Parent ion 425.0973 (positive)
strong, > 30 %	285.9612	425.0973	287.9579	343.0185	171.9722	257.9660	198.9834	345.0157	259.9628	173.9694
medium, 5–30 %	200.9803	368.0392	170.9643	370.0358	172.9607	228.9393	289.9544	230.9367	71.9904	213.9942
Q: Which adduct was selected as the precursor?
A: [M+H]+
Q: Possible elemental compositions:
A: C11H22F2N4O7S2 (+0.5 ppm), C19H22Cl2N4OS (+2.1 ppm), C17H21ClF3N2O3P (-7.1 ppm); 276 CHNOPSFCl formulas within 10 ppm
Q: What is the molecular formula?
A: C19H22Cl2N4OS
Q: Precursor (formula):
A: C19H23Cl2N4OS+
Q: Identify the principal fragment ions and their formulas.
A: 368.0392 C16H16Cl2N3OS+; 343.0185 C13H13Cl2N4OS+; 285.9612 C10H6Cl2N3OS+; 257.9660 C9H6Cl2N3S+; 228.9393 C8H3Cl2N2S+; 213.9942 C8H6Cl2N3+; 71.9904 C2H2NS+
Q: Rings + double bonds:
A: 10
Q: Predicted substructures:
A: amide, thioether, benzene ring, aryl chloride
Q: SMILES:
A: O=C(CSc1nnc(-c2ccc(Cl)cc2Cl)n1C1CCCCC1)NC1CC1
Q: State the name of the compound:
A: 2-{[4-cyclohexyl-5-(2,4-dichlorophenyl)-4H-1,2,4-triazol-3-yl]sulfanyl}-N-cyclopropylacetamide
Q: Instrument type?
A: Bruker timsTOF Pro 2
Q: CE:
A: 20/40/60 eV combined
Q: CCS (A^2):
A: 201.9
